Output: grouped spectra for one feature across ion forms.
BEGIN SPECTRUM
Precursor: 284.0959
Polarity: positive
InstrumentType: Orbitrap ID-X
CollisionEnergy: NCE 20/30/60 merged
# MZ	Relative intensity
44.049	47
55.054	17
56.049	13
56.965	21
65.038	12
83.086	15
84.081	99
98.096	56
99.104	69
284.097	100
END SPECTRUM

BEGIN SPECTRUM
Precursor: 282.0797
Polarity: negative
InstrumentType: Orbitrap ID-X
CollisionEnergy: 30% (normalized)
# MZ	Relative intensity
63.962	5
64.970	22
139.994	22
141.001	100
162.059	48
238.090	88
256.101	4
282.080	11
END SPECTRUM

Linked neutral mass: 283.0886 from 284.0959 as [M+H]+; 283.0870 from 282.0797 as [M-H]-
formula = C13H17NO4S
fragments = from the [M-H]- precursor, 238.090 C12H16NO2S-; 162.059 C6H12NO2S-; 141.001 C6H5O2S-; 139.994 C6H4O2S-; 64.970 HO2S-
smiles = CC1CCCN(S(=O)(=O)c2ccc(C(=O)O)cc2)C1
name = 4-[(3-methylpiperidin-1-yl)sulfonyl]benzoic acid
